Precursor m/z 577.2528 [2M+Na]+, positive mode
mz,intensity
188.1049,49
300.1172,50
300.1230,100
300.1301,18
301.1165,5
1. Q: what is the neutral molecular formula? C15H19NO4
2. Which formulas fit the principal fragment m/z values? 188.1049 C10H15NNaO+
3. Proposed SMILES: COc1ccccc1CCN(C)C(=O)C1(C(=O)O)CC1
4. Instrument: Bruker timsTOF Pro 2
5. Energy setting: stepped 20/40/60 eV
6. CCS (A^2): 222.0
